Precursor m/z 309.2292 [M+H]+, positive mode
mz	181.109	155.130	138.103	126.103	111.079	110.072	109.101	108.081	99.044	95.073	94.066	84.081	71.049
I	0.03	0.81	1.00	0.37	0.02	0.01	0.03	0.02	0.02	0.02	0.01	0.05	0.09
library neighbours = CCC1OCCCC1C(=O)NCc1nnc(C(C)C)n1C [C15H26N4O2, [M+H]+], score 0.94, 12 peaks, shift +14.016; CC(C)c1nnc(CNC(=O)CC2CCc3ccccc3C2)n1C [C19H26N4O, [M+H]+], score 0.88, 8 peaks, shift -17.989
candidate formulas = C16H28N4O2 (+2.3 ppm), C14H33N2O3P (-3.1 ppm), C15H33ClN2O2 (-3.7 ppm), C15H32O6 (+6.6 ppm), C9H25FN10O (+7.3 ppm); 10 CHNOPSFCl formulas within 10 ppm
formula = C16H28N4O2
fragments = 155.130 C7H15N4+, 138.103 C7H12N3+, 126.103 C6H12N3+
rdbe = 5
smiles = CC(C)c1nnc(CNC(=O)C2CCCOC2C(C)C)n1C
instrument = Bruker timsTOF Pro 2
collision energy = 40 eV
ccs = 177.5
